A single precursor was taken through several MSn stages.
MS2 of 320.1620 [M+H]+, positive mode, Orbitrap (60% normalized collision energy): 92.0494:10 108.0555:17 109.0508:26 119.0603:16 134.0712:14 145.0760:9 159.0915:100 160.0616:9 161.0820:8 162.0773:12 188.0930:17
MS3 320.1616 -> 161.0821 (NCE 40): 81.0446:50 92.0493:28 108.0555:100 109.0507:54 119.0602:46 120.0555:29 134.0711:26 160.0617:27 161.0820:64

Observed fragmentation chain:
C17H18N7+ -(C9H9N3)-> C8H9N4+
Formula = C17H17N7
Smiles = Cc1nc2ccccc2n1C1CN(c2cc(C)nc3ncnn23)C1
